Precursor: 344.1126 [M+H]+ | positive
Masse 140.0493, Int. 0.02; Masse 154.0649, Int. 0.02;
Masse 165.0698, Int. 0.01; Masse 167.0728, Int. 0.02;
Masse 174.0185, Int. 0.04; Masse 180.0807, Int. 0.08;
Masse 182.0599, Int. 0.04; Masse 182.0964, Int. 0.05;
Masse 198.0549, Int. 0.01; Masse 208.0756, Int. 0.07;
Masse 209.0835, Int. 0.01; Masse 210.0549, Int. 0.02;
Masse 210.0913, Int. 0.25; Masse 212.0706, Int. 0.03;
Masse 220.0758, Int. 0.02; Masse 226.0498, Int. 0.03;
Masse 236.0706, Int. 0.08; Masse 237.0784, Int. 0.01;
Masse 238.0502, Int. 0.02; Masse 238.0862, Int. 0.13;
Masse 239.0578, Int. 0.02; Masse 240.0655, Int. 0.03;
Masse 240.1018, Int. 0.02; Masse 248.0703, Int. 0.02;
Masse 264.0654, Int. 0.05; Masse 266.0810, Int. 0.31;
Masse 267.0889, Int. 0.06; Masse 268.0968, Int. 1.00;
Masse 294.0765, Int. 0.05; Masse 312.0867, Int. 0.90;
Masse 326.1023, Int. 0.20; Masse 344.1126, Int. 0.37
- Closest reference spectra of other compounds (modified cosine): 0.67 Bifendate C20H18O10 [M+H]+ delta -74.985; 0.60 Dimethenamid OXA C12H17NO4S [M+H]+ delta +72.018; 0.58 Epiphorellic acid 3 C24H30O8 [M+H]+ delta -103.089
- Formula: C18H17NO6
- Write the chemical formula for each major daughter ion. 326.1023 C18H16NO5+, 312.0867 C17H14NO5+, 268.0968 C16H14NO3+, 266.0810 C16H12NO3+, 210.0913 C14H12NO+
- Inferred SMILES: O=C(OC)c1cc(-c2cc3c(cc2C(=O)O)OCO3)n2c1CCCC2
- Instrument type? Orbitrap ID-X, MSn scans merged into one pseudo-MS2
- CE: NCE 15/20/40/60 merged
